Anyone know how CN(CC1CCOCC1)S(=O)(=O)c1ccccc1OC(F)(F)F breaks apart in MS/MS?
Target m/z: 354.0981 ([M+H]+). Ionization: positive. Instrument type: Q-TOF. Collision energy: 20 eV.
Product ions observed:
81.0702   9 (C6H9+);
99.0807   100 (C6H11O+);
156.9955   2 (C6H5O3S+);
224.9836   7 (C7H4F3O3S+);
236.0202   5;
256.0260   18 (C8H9F3NO3S+);
268.0259   28 (C9H9F3NO3S+);
354.0989   6 (C14H19F3NO4S+)
CCS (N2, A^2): 165.8
